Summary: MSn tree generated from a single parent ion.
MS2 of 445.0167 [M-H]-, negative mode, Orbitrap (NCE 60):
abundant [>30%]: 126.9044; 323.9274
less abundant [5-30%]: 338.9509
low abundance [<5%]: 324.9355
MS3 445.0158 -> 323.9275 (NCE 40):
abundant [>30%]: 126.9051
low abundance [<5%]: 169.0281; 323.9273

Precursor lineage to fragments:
C18H14IN4O2- -(C8H11N)-> C10H3IN3O2-
FORMULA: C18H15IN4O2
SMILES: COc1cc2c(cc1I)ncc1[nH]c(=O)n(C(C)c3ccccn3)c12
